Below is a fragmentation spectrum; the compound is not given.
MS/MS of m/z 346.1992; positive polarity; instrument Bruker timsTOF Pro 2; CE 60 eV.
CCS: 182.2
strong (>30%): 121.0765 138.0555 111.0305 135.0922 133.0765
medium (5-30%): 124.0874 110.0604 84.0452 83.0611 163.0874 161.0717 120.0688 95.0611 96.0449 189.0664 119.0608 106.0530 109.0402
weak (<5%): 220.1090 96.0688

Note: [M+H]+ assumed; M = 346.1992 - 1.0073 = 345.1919 Da.
34 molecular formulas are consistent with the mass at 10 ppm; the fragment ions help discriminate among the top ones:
C13H24FN7O3 -1.6 ppm, 88%
C16H23N7O2 +1.7 ppm, 93%
C14H28N5O3P -3.1 ppm, 88%
Note: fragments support C16H23N7O2 best. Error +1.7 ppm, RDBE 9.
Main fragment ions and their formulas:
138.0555 C7H8NO2+, loss of C9H16N6
135.0922 C8H11N2+, loss of C8H13N5O2
133.0765 C8H9N2+, loss of C8H15N5O2
124.0874 C6H10N3+, loss of C10H14N4O2
121.0765 C7H9N2+, loss of C9H15N5O2
111.0305 C3H3N4O+, loss of C13H21N3O
110.0604 C6H8NO+, loss of C10H16N6O
84.0452 C4H6NO+, loss of C12H18N6O
83.0611 C4H7N2+, loss of C12H17N5O2
Observed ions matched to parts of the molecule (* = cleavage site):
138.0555 *C(=O)C1CCC(=O)N(C)C1*
124.0874 *C(c1nccn1C)N(*)C
111.0305 *C(=O)Nc1ncnn1*
110.0604 *C1CCC(=O)N(C)C1*
Note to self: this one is CC(C)n1ncnc1NC(=O)C1CCC(=O)N(C)C1c1nccn1C, C16H23N7O2.
